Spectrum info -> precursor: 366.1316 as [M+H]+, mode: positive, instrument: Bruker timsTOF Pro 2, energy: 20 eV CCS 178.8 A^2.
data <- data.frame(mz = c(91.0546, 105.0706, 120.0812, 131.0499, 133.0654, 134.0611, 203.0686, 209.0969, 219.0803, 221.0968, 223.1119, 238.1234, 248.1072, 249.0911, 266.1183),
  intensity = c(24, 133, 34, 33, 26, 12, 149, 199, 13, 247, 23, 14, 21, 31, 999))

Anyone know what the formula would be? C19H18F3NO3
Connectivity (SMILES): c12ccccc1OCC2C(=O)NCc1cccc(COCC(F)(F)F)c1
